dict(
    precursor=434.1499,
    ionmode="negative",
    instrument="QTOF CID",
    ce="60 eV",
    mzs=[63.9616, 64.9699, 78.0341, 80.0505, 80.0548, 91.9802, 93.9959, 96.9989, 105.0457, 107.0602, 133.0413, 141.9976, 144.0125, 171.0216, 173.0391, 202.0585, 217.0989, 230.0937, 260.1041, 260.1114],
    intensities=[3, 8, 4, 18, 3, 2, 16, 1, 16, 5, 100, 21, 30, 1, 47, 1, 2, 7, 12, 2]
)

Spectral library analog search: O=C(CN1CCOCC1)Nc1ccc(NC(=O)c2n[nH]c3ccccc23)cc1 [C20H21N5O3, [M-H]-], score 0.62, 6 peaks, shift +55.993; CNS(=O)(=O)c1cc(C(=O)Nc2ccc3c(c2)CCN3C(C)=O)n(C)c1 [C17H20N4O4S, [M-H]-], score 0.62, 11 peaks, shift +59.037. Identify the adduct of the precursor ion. [M-H]-. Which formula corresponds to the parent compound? C19H25N5O5S. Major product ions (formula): 173.0391 C6H9N2O2S-, 144.0125 C5H6NO2S-, 133.0413 C7H5N2O-. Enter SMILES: C(=O)(CN1CCOCC1)Nc1ccc(NC(=O)c2cc(S(=O)(=O)NC)cn2C)cc1.
